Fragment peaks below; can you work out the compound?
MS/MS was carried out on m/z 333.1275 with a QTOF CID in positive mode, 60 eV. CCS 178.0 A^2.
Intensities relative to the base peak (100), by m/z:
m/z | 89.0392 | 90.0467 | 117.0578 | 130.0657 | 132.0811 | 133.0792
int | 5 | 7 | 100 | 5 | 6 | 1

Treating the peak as [M+H]+ leaves a neutral of 333.1275 - 1.0073 = 332.1202 Da.
Of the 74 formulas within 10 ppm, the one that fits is C17H20N2O3S (+2.3 ppm, RDBE 9).
What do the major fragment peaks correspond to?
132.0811 C9H10N+, loss of C8H11NO3S
130.0657 C9H8N+, loss of C8H13NO3S
117.0578 C8H7N+, loss of C9H14NO3S
90.0467 C7H6+, loss of C10H15N2O3S
89.0392 C7H5+, loss of C10H16N2O3S
Substructure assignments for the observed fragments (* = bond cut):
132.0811 *CC1(c2ccccn2)CC1
130.0657 *CC1(c2ccccn2)CC1
117.0578 *C1(c2ccccn2)CC1
90.0467 *Cc1cccc(*)c1
Assigned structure COCc1cccc(S(=O)(=O)NCC2(c3ccccn3)CC2)c1; molecular formula C17H20N2O3S.
